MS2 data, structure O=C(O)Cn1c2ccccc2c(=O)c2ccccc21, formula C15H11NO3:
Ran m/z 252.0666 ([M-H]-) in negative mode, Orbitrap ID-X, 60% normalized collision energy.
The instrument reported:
102.0345 / 1.00
196.0761 / 0.17 [C13H10NO-]
194.0604 / 0.15 [C13H8NO-]
178.0657 / 0.11 [C13H8N-]
131.0372 / 0.09
208.0759 / 0.08 [C14H10NO-]
207.0683 / 0.07 [C14H9NO-]
146.0244 / 0.05
120.0451 / 0.05
41.9981 / 0.04
180.0812 / 0.03 [C13H10N-]
179.0736 / 0.03 [C13H9N-]
